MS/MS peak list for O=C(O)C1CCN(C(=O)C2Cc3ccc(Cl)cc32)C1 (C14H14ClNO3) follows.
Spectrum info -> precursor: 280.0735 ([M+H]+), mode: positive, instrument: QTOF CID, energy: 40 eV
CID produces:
mass  height  annotation
102.047  95  C8H6+
103.055  118  C8H7+
104.063  77  C8H8+
128.071  112  C6H10NO2+
131.073  46  C9H9N+
137.016  239  C8H6Cl+
139.032  999  C8H8Cl+
151.019  72
165.036  92
166.041  98  C9H9ClN+
169.090  68  C12H11N+
170.097  51  C12H12N+
171.104  54  C12H13N+
178.043  146  C10H9ClN+
181.090  49  C13H11N+
194.037  46  C10H9ClNO+
244.097  79  C14H14NO3+
245.105  67  C14H15NO3+
252.079  595  C13H15ClNO2+
CCS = 163.0
